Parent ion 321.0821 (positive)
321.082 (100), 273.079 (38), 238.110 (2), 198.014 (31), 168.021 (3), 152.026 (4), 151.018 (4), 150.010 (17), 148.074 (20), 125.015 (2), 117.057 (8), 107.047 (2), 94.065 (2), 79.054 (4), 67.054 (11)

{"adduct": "[M+H]+", "candidate_formulas": "C16H17ClN2OS (-0.6 ppm), C8H21ClN4O3S2 (+1.4 ppm), C12H20Cl2F2O3 (-2.9 ppm), C11H11F3N4O4 (+4.9 ppm); 35 CHNOPSFCl formulas within 5 ppm", "formula": "C16H17ClN2OS", "fragments": "273.079 C15H14ClN2O+", "diagnostic_ions": "125.015 = chlorobenzyl", "rdbe": "9", "groups": "thioether; benzene ring; pyrimidine; aryl chloride", "name": "3-(3-chloro-2-methylphenyl)-2-(methylsulfanyl)-3,4,5,6,7,8-hexahydroquinazolin-4-one", "smiles": "CSc1nc2c(c(=O)n1-c1cccc(Cl)c1C)CCCC2", "instrument": "Orbitrap ID-X", "collision_energy": "stepped or merged NCE 20/30/45/60"}
